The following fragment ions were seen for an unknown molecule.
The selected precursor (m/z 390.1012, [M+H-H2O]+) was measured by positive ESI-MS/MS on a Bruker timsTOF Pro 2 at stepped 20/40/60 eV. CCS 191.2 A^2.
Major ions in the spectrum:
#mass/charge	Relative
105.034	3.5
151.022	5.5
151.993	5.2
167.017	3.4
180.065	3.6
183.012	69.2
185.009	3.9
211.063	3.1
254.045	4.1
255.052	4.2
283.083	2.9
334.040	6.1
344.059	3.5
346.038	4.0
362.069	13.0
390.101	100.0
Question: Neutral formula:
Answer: C19H21NO7S
Question: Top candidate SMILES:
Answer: O=C(O)c1cc(OCC)c(OCC)cc1NC(=O)c1ccccc1S(C)(=O)=O
